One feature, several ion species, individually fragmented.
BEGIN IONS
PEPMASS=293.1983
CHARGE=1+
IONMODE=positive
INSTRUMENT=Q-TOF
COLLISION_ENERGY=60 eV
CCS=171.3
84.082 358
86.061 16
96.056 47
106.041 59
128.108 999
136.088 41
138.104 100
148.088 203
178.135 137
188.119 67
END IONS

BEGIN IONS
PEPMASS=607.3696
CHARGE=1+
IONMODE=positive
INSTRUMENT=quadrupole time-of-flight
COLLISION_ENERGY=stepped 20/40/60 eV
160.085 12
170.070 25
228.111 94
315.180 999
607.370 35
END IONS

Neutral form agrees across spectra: 292.1910 from 293.1983 as [M+H]+, 292.1902 from 607.3696 as [2M+Na]+.
{"formula": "C15H24N4O2", "fragments": "from the [M+H]+ precursor, 178.135 C10H16N3+; 148.088 C8H10N3+; 138.104 C7H12N3+; 128.108 C7H14NO+; 84.082 C5H10N+", "name": "2-methyl-2-(morpholin-4-yl)-N-{4H,5H,6H,7H-pyrazolo[1,5-a]pyridin-2-yl}propanamide", "smiles": "CC(C)(C(=O)Nc1cc2n(n1)CCCC2)N1CCOCC1"}
